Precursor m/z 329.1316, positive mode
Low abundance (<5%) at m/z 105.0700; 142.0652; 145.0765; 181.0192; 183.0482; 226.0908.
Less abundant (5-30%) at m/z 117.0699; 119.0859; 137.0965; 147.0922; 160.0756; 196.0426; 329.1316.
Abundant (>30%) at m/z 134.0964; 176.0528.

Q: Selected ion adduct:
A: [M+H]+
Q: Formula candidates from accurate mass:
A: C18H20N2O2S (-0.7 ppm), C16H22FO4P (+1.1 ppm), C18H17F5 (-2.2 ppm), C13H23F3N2S2 (-3.5 ppm), C19H21O3P (+4.5 ppm); 28 CHNOPSFCl formulas within 5 ppm
Q: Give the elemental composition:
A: C18H20N2O2S
Q: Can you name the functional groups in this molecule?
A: methoxy; aniline nitrogen; benzene ring
Q: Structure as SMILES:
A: O(C)c1ccc(OC)cc1NC(=S)N1CCc2ccccc2C1
Q: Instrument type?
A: Orbitrap ID-X
Q: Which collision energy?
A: NCE 30%
